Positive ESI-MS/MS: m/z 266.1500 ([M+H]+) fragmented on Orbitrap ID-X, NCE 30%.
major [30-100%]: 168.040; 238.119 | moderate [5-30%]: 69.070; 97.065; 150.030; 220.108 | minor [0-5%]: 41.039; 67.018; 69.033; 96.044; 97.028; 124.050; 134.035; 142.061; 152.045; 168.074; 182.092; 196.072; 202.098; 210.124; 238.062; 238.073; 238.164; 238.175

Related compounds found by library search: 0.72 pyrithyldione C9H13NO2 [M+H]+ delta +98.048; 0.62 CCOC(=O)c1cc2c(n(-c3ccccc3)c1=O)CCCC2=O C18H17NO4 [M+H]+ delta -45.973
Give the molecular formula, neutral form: C13H19N3O3
What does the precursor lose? C2H4 (ethylene) to 238.119, C2H6O (ethanol) to 220.108
2D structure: CCOC(=O)c1[nH]nc(NC(=O)C(C)C2CC2)c1C
